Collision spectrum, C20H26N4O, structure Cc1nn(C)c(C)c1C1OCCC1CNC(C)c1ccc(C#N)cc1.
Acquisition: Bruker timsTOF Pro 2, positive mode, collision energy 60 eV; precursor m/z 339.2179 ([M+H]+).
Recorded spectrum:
77.0388 12 C6H5+
82.0657 4 C5H8N+
103.0549 68 C8H7+
108.0813 5 C7H10N+
109.0768 3 C6H9N2+
110.0850 4 C6H10N2+
111.0927 26 C6H11N2+
123.0930 7 C7H11N2+
130.0660 100 C9H8N+
135.0921 16 C8H11N2+
137.1080 22 C8H13N2+
139.0872 14 C7H11N2O+
149.1076 8 C9H13N2+
151.1240 7 C9H15N2+
179.1189 6 C10H15N2O+
181.1334 3 C10H17N2O+
